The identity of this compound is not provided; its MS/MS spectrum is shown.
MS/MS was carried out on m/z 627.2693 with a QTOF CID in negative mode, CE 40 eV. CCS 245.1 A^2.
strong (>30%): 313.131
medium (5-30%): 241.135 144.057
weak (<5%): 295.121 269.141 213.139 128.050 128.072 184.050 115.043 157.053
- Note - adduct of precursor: [2M-H]-
- Precursor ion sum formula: C32H35N8O6-
- Determine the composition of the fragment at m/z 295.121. C16H15N4O2-
- Give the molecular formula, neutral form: C16H18N4O3
- Can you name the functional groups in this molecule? carboxylic acid, amide, benzene ring, piperidine
- SMILES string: O=C(O)C1CCCCN1C(=O)Cn1cc(-c2ccccc2)nn1
